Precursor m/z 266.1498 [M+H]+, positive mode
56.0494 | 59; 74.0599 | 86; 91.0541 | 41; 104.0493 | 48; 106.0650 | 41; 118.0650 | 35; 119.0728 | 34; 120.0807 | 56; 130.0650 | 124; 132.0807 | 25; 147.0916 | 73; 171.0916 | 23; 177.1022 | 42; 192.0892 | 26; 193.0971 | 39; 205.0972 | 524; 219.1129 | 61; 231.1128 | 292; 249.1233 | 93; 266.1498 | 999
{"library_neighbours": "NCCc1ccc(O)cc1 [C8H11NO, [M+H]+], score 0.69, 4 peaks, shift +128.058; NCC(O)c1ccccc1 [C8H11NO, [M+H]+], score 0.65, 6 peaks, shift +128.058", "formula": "C13H19N3O3", "fragments": "231.1128 C13H15N2O2+; 205.0972 C11H13N2O2+; 130.0650 C9H8N+", "groups": "lactam, alcohol, primary amine, aniline nitrogen, benzene ring, morpholine", "smiles": "NCC(O)CNc1ccc(N2CCOCC2=O)cc1", "instrument": "Orbitrap ID-X, MSn scans merged into one pseudo-MS2", "collision_energy": "stepped or merged NCE 15/20/30/40/60"}
